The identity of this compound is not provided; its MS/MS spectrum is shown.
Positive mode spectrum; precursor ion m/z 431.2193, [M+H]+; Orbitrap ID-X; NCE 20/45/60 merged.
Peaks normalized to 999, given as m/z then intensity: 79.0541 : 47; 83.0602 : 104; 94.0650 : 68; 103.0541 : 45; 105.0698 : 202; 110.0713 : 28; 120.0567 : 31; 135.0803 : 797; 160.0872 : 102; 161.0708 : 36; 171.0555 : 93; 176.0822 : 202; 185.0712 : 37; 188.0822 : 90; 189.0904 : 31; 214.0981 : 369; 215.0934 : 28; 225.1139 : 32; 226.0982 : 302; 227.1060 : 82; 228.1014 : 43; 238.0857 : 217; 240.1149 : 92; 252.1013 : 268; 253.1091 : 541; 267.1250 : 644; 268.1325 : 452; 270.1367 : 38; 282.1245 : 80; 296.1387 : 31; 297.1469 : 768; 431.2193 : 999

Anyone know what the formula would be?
C24H26N6O2
What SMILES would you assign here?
COc1ccc(C(C)Nc2nnc(-c3ccc(-n4cnc(C)c4)c(OC)n3)cc2C)cc1
Name:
A beta 42-IN-2
